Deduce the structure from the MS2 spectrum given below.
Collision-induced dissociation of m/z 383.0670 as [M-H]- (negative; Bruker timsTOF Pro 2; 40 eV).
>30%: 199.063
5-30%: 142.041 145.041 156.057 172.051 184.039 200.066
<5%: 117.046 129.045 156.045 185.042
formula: C17H13ClN6O3
smiles: Cn1c(=O)c2ccccc2n2c(CNc3ccc(Cl)c([N+](=O)[O-])c3)nnc12
